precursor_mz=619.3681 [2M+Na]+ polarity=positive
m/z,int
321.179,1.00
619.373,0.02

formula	C15H26N2O4
fragments	321.179 C15H26N2NaO4+
instrument	Bruker timsTOF Pro 2
collision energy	20 eV
ccs	243.1
